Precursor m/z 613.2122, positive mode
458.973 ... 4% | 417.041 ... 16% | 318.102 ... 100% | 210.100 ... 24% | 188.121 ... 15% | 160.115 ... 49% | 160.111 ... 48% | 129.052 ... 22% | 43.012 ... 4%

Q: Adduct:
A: [2M+Na]+
Q: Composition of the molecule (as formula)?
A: C12H17N5O2S
Q: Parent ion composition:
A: C24H34N10NaO4S2+
Q: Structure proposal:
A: Cc1cccnc1Cn1nnc(C(C)(C)S(C)(=O)=O)n1
Q: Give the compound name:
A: 2-{[5-(2-methanesulfonylpropan-2-yl)-2H-1,2,3,4-tetrazol-2-yl]methyl}-3-methylpyridine
Q: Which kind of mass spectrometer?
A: Bruker timsTOF Pro 2
Q: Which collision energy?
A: 40 eV
Q: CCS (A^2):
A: 230.5
